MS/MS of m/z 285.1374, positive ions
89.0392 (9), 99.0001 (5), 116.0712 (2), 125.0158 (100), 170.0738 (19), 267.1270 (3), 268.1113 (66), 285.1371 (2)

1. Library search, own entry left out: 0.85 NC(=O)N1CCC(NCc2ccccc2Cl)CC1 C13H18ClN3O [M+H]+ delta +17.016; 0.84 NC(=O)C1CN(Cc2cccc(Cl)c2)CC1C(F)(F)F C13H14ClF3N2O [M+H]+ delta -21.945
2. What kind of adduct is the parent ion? [M+H]+
3. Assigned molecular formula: C14H21ClN2O2
4. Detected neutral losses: H3N (ammonia) to 268.1113; H2O (water) to 267.1270
5. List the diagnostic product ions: 125.0158 = chlorobenzyl
6. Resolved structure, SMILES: CCN(Cc1ccccc1Cl)C(=O)CC(CN)CO
7. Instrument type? Bruker timsTOF Pro 2
8. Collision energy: 20/40/60 eV combined
9. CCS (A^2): 165.2
